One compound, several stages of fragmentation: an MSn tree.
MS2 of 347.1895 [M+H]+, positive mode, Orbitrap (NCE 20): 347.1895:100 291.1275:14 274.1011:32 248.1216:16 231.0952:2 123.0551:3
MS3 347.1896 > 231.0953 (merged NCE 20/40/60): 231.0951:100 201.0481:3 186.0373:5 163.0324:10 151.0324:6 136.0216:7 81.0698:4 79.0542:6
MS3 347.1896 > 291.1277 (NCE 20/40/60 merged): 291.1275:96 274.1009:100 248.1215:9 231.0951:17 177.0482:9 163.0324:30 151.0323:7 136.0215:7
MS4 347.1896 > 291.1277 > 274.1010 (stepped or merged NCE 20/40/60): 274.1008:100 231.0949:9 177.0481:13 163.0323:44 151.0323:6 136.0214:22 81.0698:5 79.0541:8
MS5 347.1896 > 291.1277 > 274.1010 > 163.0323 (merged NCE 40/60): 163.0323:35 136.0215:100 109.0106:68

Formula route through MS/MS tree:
C18H27N4OS+ -(C5H12N2O)-> C13H15N2S+
C18H27N4OS+ -(C4H8)-> C14H19N4OS+ -(H3N)-> C14H16N3OS+ -(C6H9NO)-> C8H7N2S+
- Which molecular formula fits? C18H26N4OS
- Structure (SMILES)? CC(C)(C)NC(=O)NCC1CCN(c2nc3ccccc3s2)CC1
